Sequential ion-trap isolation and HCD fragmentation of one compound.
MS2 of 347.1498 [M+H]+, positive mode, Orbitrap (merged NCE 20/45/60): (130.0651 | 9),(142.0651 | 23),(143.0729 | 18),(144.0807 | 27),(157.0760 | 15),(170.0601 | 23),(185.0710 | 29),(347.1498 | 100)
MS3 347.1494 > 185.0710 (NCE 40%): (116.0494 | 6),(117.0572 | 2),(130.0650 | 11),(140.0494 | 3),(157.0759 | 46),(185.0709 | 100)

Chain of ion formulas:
C20H19N4O2+ -(C9H10N2O)-> C11H9N2O+
What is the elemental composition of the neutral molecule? C20H18N4O2. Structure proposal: CC(=O)Nc1ccc(C=NNC(=O)c2cc3ccccc3nc2C)cc1.
